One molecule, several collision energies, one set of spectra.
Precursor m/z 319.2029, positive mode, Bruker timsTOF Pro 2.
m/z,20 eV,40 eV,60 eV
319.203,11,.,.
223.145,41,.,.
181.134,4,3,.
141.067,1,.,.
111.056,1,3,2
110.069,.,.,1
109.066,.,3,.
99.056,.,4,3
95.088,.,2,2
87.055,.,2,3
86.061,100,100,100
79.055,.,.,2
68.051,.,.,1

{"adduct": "[M+H]+", "fragments": "223.145 C12H19N2O2+, 86.061 C4H8NO+", "formula": "C18H26N2O3", "smiles": "CCc1ccc(C2COCCN2C(=O)NCCC2=CCCC2)o1"}
